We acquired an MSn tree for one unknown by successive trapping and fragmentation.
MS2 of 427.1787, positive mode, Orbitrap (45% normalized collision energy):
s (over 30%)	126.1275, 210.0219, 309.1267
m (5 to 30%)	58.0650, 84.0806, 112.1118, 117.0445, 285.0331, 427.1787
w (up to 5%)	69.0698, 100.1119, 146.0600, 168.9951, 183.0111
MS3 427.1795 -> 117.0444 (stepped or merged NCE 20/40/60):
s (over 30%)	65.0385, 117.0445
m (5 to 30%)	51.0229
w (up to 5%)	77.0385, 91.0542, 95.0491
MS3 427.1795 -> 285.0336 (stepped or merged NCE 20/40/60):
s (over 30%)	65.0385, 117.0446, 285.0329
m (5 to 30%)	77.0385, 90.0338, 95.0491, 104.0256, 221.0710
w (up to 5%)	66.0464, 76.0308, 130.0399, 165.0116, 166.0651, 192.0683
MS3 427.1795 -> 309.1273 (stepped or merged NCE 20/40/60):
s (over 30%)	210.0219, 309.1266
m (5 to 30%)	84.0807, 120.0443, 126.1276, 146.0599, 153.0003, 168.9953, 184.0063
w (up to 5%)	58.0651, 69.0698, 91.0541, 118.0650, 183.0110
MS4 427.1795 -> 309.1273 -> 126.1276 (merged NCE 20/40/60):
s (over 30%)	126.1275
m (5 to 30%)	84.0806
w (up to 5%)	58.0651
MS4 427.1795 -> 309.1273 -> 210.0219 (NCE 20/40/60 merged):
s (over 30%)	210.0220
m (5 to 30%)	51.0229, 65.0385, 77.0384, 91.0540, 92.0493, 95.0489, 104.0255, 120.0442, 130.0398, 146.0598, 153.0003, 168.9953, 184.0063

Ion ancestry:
C22H27N4O3S+ -(C15H22N2O3S)-> C7H5N2+
{"adduct": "[M+H]+", "formula": "C22H26N4O3S", "smiles": "CC1CCN(CCNS(=O)(=O)c2ccccc2-c2nc(-c3ccccc3)no2)CC1", "name": "N-[2-(4-METHYLPIPERIDIN-1-YL)ETHYL]-2-(3-PHENYL-1,2,4-OXADIAZOL-5-YL)BENZENE-1-SULFONAMIDE"}
